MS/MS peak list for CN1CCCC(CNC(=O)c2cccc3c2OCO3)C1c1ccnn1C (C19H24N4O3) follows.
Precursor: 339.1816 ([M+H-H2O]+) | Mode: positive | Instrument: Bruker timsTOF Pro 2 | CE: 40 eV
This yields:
93.045 100 C5H5N2+
166.098 44 C8H12N3O+
121.040 39
131.086 25
91.055 14 C7H7+
119.024 8
192.077 8
147.019 6
129.070 3
116.062 3
CCS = 185.8
